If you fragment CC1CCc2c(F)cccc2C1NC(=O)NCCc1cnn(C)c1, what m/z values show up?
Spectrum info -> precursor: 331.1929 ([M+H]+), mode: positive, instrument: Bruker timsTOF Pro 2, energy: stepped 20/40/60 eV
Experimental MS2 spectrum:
82.065 3 C5H8N+
109.045 22 C7H6F+
109.076 100 C6H9N2+
115.054 7 C9H7+
123.061 12 C8H8F+
126.103 38 C6H12N3+
133.045 5 C9H6F+
134.052 4 C9H7F+
135.061 31 C9H8F+
147.061 4 C10H8F+
148.069 9 C10H9F+
152.082 24 C7H10N3O+
161.076 3 C11H10F+
163.092 76 C11H12F+
169.109 27 C7H13N4O+
331.193 13 C18H24FN4O+
